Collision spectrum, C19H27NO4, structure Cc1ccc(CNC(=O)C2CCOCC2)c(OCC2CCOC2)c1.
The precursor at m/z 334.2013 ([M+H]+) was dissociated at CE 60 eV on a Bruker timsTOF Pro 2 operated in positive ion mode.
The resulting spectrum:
MZ:79.0546; rel:36; assignment:C6H7+
MZ:83.0496; rel:25; assignment:C5H7O+
MZ:91.0547; rel:71; assignment:C7H7+
MZ:105.0703; rel:76; assignment:C8H9+
MZ:107.0859; rel:24; assignment:C8H11+
MZ:129.0701; rel:48; assignment:C10H9+
MZ:133.1014; rel:28; assignment:C10H13+
MZ:135.0808; rel:100; assignment:C9H11O+
MZ:146.0726; rel:32; assignment:C10H10O+
MZ:157.0651; rel:43; assignment:C11H9O+
MZ:159.0807; rel:25; assignment:C11H11O+
MZ:172.0885; rel:53; assignment:C12H12O+
Collision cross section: 179.3
